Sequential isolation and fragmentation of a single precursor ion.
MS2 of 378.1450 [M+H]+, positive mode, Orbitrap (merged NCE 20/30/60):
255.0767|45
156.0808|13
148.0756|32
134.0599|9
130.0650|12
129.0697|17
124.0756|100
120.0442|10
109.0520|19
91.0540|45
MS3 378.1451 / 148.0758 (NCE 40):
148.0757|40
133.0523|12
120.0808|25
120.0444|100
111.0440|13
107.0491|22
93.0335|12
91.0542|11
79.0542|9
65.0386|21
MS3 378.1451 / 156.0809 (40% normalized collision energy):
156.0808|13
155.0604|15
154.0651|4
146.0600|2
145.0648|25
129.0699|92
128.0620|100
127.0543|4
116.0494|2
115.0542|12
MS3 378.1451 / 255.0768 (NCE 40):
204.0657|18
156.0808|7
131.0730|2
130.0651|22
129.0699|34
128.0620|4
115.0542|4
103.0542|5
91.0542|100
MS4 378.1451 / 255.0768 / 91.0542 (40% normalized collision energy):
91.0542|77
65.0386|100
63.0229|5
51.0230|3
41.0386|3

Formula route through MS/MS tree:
C21H20N3O4+, minus C12H10N2O3 gives C9H10NO+
C21H20N3O4+, minus C7H9NO gives C14H11N2O3+, minus C7H4N2O3 gives C7H7+
Question: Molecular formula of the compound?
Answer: C21H19N3O4
Question: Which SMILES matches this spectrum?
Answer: c1(C(=O)NC2COc3ccccc3N(C)C2=O)cc(Cc2ccccc2)on1
